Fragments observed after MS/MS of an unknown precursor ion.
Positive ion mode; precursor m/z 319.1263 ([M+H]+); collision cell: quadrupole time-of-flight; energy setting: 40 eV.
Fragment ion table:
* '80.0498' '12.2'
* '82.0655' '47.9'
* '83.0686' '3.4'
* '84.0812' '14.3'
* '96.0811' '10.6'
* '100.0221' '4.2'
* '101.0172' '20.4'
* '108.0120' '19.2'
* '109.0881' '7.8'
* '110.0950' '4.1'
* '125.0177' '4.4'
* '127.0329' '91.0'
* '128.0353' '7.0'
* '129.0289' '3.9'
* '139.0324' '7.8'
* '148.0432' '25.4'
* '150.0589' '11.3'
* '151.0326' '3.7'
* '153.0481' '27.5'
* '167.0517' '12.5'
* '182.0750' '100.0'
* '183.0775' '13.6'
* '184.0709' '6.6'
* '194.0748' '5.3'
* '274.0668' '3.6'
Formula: C12H22N4O2S2
Smiles: CN(C)S(=O)(=O)CCCN1CCN(c2nccs2)CC1
